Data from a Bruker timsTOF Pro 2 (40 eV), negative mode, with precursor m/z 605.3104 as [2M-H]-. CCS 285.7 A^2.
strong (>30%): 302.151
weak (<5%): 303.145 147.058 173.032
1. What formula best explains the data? C16H21N3O3
2. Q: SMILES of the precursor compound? c1cccc2c1[nH]c(=O)n2CC(=O)NC1CCC(CO)CC1
